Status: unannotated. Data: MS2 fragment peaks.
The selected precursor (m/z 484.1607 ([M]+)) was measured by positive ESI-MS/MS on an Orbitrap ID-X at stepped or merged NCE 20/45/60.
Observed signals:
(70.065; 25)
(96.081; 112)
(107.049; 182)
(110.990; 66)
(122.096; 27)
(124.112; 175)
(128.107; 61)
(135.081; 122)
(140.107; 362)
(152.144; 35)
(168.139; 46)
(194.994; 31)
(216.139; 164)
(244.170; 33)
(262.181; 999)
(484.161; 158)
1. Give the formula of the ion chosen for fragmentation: C26H30NO4S2+
2. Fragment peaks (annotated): 262.181 C16H24NO2+, 216.139 C14H18NO+, 140.107 C8H14NO+, 124.112 C8H14N+, 107.049 C7H7O+
3. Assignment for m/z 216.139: C14H18NO+
4. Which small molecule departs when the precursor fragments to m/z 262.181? C10H6O2S2
5. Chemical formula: C26H30NO4S2+
6. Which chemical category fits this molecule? Organoheterocyclic compounds / Quinuclidines
7. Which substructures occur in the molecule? ester; alcohol; quaternary ammonium; benzene ring; piperidine; thiophene
8. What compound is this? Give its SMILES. c1ccccc1OCCC[N+]12CCC(CC1)C(OC(=O)C(O)(c1cccs1)c1cccs1)C2
9. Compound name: Aclidinium
